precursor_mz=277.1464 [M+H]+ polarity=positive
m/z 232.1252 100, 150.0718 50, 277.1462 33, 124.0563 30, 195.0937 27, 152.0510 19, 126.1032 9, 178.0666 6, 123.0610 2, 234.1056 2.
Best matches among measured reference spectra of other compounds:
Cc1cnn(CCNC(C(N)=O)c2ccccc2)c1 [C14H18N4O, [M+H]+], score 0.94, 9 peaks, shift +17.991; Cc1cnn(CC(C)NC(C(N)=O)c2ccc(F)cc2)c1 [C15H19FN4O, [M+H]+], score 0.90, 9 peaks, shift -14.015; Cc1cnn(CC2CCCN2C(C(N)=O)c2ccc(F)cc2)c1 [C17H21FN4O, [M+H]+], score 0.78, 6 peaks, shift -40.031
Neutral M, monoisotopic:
276.1386
Molecular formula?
C14H17FN4O
Compute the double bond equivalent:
8
Structure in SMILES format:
Cc1cnn(CCNC(C(N)=O)c2ccc(F)cc2)c1
Instrument:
Bruker timsTOF Pro 2
CE:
20 eV
CCS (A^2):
162.3
